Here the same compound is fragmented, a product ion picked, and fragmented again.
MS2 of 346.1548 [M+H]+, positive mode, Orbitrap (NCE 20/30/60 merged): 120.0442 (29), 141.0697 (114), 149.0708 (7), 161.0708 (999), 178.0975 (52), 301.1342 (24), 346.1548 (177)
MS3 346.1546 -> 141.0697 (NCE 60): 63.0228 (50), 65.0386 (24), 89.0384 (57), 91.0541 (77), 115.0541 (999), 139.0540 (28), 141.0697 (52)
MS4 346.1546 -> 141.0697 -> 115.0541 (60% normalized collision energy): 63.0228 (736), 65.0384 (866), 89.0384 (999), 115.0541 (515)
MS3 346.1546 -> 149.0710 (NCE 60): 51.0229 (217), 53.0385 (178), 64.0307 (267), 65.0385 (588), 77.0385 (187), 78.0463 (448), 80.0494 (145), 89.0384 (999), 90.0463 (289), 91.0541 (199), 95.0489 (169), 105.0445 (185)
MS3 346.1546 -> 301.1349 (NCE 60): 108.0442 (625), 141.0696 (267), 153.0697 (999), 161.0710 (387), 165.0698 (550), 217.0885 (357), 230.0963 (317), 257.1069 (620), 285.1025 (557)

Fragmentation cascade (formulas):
C21H20N3O2+ -(C10H11N3O2)-> C11H9+ -(C2H2)-> C9H7+
C21H20N3O2+ -(C13H11NO)-> C8H9N2O+
C21H20N3O2+ -(CH3NO)-> C20H17N2O+
Formula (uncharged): C21H19N3O2
Output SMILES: Cn1nc(CNC(=O)Cc2cccc3ccccc23)cc1-c1ccco1
